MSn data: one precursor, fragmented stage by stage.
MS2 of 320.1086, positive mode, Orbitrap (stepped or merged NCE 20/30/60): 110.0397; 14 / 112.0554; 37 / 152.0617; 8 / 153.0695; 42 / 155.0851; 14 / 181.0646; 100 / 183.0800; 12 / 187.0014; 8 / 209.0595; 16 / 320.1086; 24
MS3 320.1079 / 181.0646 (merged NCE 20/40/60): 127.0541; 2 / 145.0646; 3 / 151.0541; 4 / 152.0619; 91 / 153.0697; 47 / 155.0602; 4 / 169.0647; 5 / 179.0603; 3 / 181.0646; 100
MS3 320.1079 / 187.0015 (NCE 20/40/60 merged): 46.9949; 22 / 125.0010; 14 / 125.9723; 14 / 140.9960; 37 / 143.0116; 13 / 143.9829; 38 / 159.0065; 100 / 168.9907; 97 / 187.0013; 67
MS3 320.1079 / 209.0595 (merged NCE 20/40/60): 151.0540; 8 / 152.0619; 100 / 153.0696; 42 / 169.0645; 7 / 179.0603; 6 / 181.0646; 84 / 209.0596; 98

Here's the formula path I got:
C20H15FNO2+, minus C7H6FNO gives C13H9O+
C20H15FNO2+, minus C6H6FN gives C14H9O2+
1. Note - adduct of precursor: [M+H]+
2. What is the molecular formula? C20H14FNO2
3. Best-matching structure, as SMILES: O=C(Cc1coc2ccc3ccccc3c12)Nc1ccccc1F
